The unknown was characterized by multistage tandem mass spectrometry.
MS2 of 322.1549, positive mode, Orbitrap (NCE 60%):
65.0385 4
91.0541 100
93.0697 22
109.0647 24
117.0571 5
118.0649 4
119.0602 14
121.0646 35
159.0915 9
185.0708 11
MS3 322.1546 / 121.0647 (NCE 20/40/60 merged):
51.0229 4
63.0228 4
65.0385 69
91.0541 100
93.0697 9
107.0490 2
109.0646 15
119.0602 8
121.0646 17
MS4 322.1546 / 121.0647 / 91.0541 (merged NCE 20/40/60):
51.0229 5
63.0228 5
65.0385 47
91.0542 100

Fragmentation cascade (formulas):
C19H20N3O2+, minus C11H11N3O gives C8H9O+, minus CH2O gives C7H7+
1. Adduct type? [M+H]+
2. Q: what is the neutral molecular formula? C19H19N3O2
3. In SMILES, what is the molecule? O(C)c1ccccc1CNC(=O)c1cc(C)nn1-c1ccccc1
